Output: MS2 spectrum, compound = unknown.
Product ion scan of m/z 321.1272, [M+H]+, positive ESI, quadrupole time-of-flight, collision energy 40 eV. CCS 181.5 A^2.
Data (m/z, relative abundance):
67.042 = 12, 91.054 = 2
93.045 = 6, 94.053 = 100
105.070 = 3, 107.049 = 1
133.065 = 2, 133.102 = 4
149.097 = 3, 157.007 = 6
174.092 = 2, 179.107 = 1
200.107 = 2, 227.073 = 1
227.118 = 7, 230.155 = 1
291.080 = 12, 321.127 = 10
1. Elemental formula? C16H20N2O3S
2. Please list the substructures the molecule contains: methoxy, sulfonamide, benzene ring, pyridine
3. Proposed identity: 3-tert-butyl-4-methoxy-N-(pyridin-3-yl)benzene-1-sulfonamide
4. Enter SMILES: COc1ccc(S(=O)(=O)Nc2cccnc2)cc1C(C)(C)C
